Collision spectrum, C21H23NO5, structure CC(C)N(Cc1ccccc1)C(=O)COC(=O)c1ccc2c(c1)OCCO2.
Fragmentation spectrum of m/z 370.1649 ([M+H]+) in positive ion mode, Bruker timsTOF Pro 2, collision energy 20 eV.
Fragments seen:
strong (>30%): 163.040
medium (5-30%): 221.045 253.086
weak (<5%): 91.055
